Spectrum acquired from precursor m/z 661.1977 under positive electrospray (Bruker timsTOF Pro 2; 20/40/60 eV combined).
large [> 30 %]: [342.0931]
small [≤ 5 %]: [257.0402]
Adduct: [2M+Na]+. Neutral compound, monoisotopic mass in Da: 319.1031. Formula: C14H16F3NO4. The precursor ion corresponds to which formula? C28H32F6N2NaO8+.
